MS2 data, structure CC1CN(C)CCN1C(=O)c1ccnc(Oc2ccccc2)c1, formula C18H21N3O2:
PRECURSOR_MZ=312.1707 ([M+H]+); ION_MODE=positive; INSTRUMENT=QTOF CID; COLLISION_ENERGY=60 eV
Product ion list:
77.0386: 324
98.0842: 39
104.0496: 38
115.0547: 999
141.0574: 45
142.0657: 203
170.0607: 55
172.0759: 45
CCS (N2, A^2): 188.4
